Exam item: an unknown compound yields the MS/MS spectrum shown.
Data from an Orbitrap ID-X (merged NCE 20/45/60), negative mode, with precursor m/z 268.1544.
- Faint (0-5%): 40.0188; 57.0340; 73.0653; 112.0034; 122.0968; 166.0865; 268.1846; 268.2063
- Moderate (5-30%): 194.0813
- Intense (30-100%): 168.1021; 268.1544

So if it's [M-H]-, the molecule itself is 268.1544 + 1.0073 = 269.1617 Da.
For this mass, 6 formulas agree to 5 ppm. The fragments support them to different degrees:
C8H24N5O3P 0.0 ppm, 96%
C7H20FN7O3 +1.9 ppm, 99%
C14H23NO4 -3.8 ppm, 100%
Result: C14H23NO4 (-3.8 ppm, RDBE 4). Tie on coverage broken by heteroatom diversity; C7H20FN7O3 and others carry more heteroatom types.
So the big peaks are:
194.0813 C10H12NO3-, loss of C4H10O
168.1021 C9H14NO2-, loss of C5H8O2 (Boc group as isobutene + CO2)
166.0865 C9H12NO2-, loss of C5H10O2
Which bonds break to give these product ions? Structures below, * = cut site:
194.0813 *C(=O)N1C(C(=O)O)CC2CCCCC21
168.1021 *N1C(C(=O)O)CC2CCCCC21
166.0865 *N1C(C(=O)O)CC2CCCCC21
The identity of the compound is CC(C)(C)OC(=O)N1C(C(=O)O)CC2CCCCC21, formula C14H23NO4.
